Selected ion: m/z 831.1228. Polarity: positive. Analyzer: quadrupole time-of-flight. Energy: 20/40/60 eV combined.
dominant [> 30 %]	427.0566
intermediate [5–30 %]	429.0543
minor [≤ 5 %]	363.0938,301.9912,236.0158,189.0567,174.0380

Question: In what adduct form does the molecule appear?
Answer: [2M+Na]+
Question: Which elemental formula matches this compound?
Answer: C19H17FN2O3S2
Question: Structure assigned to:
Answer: N-[(2-fluorophenyl)methyl]-2-[(2-phenyl-1,3-thiazol-4-yl)methanesulfonyl]acetamide
Question: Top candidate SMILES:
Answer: O=C(CS(=O)(=O)Cc1csc(-c2ccccc2)n1)NCc1ccccc1F
